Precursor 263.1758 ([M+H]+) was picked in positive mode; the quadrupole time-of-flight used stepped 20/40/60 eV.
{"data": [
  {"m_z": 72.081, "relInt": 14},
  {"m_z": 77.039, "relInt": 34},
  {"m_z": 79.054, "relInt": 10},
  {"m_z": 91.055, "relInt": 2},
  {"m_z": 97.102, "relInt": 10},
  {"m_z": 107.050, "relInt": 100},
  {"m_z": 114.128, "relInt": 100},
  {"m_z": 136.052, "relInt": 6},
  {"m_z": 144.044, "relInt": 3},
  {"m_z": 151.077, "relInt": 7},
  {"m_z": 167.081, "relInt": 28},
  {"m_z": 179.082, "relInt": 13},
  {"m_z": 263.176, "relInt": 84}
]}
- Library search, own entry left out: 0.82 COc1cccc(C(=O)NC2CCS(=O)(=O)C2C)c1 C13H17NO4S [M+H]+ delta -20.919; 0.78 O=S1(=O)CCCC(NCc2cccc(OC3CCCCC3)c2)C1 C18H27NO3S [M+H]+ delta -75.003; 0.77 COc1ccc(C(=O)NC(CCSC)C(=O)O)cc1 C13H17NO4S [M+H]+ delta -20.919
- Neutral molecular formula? C15H22N2O2
- Which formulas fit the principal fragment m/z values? 167.081 C8H11N2O2+, 114.128 C7H16N+, 107.050 C7H7O+, 77.039 C6H5+, 72.081 C4H10N+
- Characteristic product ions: 91.055 = benzyl/tropylium, 77.039 = phenyl
- Which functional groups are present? phenol; urea; benzene ring
- Any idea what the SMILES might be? CC(C)C1(CNC(=O)NCc2cccc(O)c2)CC1
